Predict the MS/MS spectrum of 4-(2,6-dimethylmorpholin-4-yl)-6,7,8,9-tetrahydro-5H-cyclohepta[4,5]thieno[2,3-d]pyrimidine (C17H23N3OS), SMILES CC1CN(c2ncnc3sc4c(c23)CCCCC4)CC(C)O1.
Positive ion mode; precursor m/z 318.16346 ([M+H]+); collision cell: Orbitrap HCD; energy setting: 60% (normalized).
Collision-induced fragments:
58.06480;6.3
192.07121;3.8
205.07914;30.4
218.07454;5.0
232.09028;4.3
233.11056;24.1
260.12133;60.6
318.16333;100.0
